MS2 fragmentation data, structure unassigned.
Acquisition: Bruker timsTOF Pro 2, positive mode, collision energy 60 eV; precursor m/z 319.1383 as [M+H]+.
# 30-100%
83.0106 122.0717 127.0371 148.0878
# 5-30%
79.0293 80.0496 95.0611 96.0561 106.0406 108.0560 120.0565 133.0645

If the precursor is [M+H]+, then M = 319.1383 - 1.0073 = 318.1310 Da.
Formula: C13H17F3N4O2, +2.1 ppm, RDBE 6 (one of 46 candidates at 10 ppm).
Here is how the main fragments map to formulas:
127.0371 C4H6F3O+, loss of C9H12N4O
122.0717 C6H8N3+, loss of C7H10F3NO2
83.0106 C2H2F3+, loss of C11H16N4O2
80.0496 C5H6N+, loss of C8H12F3N3O2
79.0293 C4H3N2+, loss of C9H15F3N2O2
Putative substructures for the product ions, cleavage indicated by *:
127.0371 *C(C)OCC(F)(F)F
83.0106 *CC(F)(F)F
79.0293 *c1ncccn1
Top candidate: 1-[4-(pyrimidin-2-yl)piperazin-1-yl]-2-(2,2,2-trifluoroethoxy)propan-1-one, C13H17F3N4O2, SMILES CC(OCC(F)(F)F)C(=O)N1CCN(c2ncccn2)CC1
Remember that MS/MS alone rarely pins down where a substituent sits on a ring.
